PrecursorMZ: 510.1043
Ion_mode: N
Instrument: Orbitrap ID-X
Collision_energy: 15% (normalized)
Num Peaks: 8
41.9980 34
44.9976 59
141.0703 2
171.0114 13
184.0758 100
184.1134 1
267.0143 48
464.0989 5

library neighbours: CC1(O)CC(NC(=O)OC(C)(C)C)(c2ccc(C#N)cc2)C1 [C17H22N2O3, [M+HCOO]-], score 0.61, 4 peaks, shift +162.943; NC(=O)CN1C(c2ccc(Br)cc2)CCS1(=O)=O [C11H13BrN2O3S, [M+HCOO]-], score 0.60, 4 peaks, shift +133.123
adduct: [M+HCOO]-
candidate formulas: C13H24FN3O12S (-0.8 ppm), C25H23NO4S2 (-1.6 ppm), C18H21ClN7O4P (-4.3 ppm), C18H24ClNO11 (+5.0 ppm); 171 CHNOPSFCl formulas within 5 ppm
formula: C25H23NO4S2
diagnostic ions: 41.9980 = cyanate
smiles: COc1ccc(S(=O)(=O)C(CNC(=O)Cc2cccc3ccccc23)c2cccs2)cc1
